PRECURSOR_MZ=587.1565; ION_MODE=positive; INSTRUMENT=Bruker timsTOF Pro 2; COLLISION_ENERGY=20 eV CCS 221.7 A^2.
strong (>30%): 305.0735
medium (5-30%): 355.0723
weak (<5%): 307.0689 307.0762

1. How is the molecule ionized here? [2M+Na]+
2. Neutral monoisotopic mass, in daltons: 282.0838
3. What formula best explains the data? C13H15FN2O2S
4. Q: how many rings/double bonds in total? 7
